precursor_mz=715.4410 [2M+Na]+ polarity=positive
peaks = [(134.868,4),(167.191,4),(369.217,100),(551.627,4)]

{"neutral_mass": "346.2256", "formula": "C20H30N2O3", "precursor_ion": "C40H60N4NaO6+", "instrument": "Bruker timsTOF Pro 2", "collision_energy": "40 eV", "ccs": "258.6"}
